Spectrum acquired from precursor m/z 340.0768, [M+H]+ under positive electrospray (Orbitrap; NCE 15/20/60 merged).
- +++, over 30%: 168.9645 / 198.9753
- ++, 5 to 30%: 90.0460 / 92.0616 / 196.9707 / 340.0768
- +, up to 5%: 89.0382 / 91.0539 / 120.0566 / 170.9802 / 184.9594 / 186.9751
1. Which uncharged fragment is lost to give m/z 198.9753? C5H11N5
2. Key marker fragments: 91.0539 = benzyl/tropylium
3. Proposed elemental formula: C13H18BrN5O
4. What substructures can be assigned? methoxy; aniline nitrogen; benzene ring; aryl bromide
5. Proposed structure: CCCCn1nnc(NCc2cc(Br)ccc2OC)n1
